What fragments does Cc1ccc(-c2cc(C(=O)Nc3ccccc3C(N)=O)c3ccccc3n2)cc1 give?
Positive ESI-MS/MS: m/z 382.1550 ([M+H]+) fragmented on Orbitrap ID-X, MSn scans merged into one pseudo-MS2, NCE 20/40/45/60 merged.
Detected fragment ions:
s, above 30% of base peak: 365.128 [C24H17N2O2+]; 382.155 [C24H20N3O2+]
m, 5-30%: 146.024 [C8H4NO2+]; 218.097 [C16H12N+]; 245.071 [C16H9N2O+]; 337.134 [C23H17N2O+]
w, below 5%: 219.104 [C16H13N+]; 245.107 [C17H13N2+]
